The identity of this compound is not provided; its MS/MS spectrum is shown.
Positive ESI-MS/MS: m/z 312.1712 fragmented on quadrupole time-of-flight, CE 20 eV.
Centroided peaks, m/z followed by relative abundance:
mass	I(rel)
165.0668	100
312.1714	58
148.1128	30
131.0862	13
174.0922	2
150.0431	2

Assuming [M+H]+, what neutral mass results? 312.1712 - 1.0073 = 311.1639 Da.
26 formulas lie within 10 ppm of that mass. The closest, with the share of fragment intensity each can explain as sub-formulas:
C10H23ClFN7O +0.8 ppm, 70%
C18H21N3O2 +1.8 ppm, 100%
C15H22FN3O3 -1.9 ppm, 100%
C15H25N3O2S -9.1 ppm, 100%
Tie-break: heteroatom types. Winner C18H21N3O2 (+1.8 ppm, RDBE 10); runner-up C15H22FN3O3 needs more element kinds.
What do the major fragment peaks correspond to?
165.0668 C8H9N2O2+, loss of C10H13N
148.1128 C10H14N+, loss of C8H8N2O2
131.0862 C10H11+, loss of C8H11N3O2
Likely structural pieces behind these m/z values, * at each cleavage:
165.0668 *C(=O)Nc1cc(C)cnc1OC
148.1128 *N1CCCC1c1ccccc1
131.0862 *CCCC(*)c1ccccc1
The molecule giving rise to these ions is COc1ncc(C)cc1NC(=O)N1CCCC1c1ccccc1 (C18H21N3O2).
